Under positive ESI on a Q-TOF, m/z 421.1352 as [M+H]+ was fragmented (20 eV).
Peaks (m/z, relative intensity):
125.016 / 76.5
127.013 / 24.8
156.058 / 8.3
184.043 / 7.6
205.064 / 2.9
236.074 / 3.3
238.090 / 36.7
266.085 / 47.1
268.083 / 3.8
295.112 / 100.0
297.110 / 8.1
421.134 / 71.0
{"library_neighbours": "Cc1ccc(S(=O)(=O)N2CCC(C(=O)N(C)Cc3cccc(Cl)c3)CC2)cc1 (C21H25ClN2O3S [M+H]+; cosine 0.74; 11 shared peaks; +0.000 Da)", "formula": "C21H25ClN2O3S", "fragments": "295.112 C14H19N2O3S+, 266.085 C13H16NO3S+, 238.090 C12H16NO2S+, 236.074 C12H14NO2S+, 184.043 C8H10NO2S+, 156.058 C8H11ClN+, 125.016 C7H6Cl+", "diagnostic_ions": "125.016 = chlorobenzyl", "smiles": "Cc1ccc(S(=O)(=O)N2CCC(C(=O)N(C)Cc3ccc(Cl)cc3)CC2)cc1"}
